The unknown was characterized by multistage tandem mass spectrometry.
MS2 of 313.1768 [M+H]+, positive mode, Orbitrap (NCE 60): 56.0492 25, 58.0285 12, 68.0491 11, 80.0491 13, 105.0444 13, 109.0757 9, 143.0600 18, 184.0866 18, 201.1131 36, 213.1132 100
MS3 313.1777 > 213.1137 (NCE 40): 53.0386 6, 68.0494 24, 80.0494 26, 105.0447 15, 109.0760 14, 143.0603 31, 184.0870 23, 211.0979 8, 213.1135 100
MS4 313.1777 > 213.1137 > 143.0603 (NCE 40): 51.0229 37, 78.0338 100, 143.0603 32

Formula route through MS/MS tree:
C16H21N6O+ -(C4H8N2O)-> C12H13N4+ -(C3H6N2)-> C9H7N2+
{"formula": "C16H20N6O", "smiles": "CNC(=O)NC1CN(c2nc(-c3ccncc3)nc(C)c2C)C1"}
